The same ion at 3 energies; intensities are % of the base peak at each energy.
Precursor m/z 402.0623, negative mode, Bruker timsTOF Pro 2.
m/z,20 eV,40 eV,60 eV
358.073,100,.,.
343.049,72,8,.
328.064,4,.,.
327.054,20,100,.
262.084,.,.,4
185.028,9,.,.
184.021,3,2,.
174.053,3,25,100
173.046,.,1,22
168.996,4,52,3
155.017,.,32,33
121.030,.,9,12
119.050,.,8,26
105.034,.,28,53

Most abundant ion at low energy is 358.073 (C16H15F3NO3S-); at high energy it is 174.053 (C8H7F3N-).
Adduct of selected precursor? [M-H]-. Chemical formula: C17H16F3NO5S. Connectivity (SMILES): COc1ccc(CC(=O)O)cc1S(=O)(=O)Nc1ccc(C)c(C(F)(F)F)c1.
